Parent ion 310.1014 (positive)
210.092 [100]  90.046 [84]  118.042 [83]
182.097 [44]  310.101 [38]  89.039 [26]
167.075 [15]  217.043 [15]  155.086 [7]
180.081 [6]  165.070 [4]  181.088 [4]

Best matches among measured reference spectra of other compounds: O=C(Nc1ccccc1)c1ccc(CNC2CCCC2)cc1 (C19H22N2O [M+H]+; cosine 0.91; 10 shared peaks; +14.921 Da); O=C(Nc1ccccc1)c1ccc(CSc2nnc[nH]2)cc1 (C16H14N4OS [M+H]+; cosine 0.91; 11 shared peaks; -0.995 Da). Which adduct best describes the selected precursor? [M+H]+. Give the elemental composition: C17H15N3OS. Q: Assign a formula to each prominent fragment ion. 217.043 C11H9N2OS+; 210.092 C14H12NO+; 182.097 C13H12N+; 181.088 C13H11N+; 180.081 C13H10N+; 90.046 C7H6+; 89.039 C7H5+. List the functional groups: amide; thioether; benzene ring; imidazole. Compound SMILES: O=C(Nc1ccccc1)c1ccc(CSc2ncc[nH]2)cc1. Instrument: Bruker timsTOF Pro 2. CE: 20/40/60 eV combined. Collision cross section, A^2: 178.7.
